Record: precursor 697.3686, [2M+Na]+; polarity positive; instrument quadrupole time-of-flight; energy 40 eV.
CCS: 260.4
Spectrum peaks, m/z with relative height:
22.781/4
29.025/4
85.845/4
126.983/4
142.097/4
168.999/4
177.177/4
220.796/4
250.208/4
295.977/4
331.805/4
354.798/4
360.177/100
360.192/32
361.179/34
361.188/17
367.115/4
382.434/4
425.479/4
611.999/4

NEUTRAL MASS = 337.1903
PRECURSOR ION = C38H46N10NaO2+
FRAGMENTS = 29.025 CH3N+
FORMULA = C19H23N5O
SMILES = CC(NC(=O)N(C)CCc1cccc2ccccc12)c1nncn1C
